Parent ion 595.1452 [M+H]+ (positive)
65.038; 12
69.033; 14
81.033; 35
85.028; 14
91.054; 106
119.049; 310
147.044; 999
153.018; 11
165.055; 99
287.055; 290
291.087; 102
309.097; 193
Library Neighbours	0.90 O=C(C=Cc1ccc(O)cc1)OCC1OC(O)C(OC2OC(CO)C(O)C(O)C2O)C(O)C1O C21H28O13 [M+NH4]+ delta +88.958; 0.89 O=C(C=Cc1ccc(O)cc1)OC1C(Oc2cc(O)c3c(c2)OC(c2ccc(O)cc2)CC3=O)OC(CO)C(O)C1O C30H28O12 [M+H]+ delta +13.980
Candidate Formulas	C17H25F3N6O14 (-0.3 ppm), C30H26O13 (+1.0 ppm), C30H20ClF5N6 (+3.6 ppm), C19H28F2N2O17 (+3.9 ppm); 477 CHNOPSFCl formulas within 5 ppm
Formula	C30H26O13
Fragments	309.097 C15H17O7+; 291.087 C15H15O6+; 287.055 C15H11O6+; 165.055 C9H9O3+; 147.044 C9H7O2+; 119.049 C8H7O+; 91.054 C7H7+; 81.033 C5H5O+
Np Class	Shikimates and Phenylpropanoids / Flavonoids
Smiles	O=C(C=Cc1ccc(O)cc1)OCC1OC(Oc2c(-c3ccc(O)cc3)oc3cc(O)cc(O)c3c2=O)C(O)C(O)C1O
Name	Tiliroside
Reported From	Quercus ilex, Phlomoides spectabilis, Pteridium aquilinum, among others
Instrument	Orbitrap ID-X
Collision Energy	stepped or merged NCE 15/20/60
